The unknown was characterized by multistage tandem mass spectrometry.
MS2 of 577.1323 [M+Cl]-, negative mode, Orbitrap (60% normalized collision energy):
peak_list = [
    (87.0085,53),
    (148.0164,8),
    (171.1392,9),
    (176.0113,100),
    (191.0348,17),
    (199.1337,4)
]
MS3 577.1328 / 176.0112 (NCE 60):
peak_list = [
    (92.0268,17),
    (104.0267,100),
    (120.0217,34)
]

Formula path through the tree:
C24H30ClO14-, minus C15H26ClO10 gives C9H4O4-
{"formula": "C24H30O14", "class": "Coumarins and derivatives / Coumarin glycosides", "smiles": "COc1cc2ccc(=O)oc2cc1OC1OC(COC2OC(C)C(O)C(O)C2O)C(O)C(OC(C)=O)C1O"}
